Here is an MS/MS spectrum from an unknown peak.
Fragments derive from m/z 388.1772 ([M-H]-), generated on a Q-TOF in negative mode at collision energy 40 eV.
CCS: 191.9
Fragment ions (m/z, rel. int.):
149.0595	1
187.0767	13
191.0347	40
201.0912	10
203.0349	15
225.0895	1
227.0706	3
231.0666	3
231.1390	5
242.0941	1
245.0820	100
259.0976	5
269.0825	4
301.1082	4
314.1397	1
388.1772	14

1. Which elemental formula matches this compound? C21H27NO6
2. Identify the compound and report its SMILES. COc1c(C)c2c(c(O)c1CC=C(C)CCC(=O)N1CCOCC1)C(=O)OC2
3. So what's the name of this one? 7-hydroxy-5-methoxy-4-methyl-6-[3-methyl-6-(morpholin-4-yl)-6-oxohex-2-en-1-yl]-1,3-dihydro-2-benzofuran-1-one
